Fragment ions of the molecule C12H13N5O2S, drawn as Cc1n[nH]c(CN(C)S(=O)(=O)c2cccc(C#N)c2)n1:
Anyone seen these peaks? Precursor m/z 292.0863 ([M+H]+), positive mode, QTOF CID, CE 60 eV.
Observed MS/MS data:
intense, over 30%: m/z 97.0641
moderate, 5 to 30%: m/z 75.0242 84.0564 96.0566 102.0344
faint, up to 5%: m/z 76.0188 130.0401
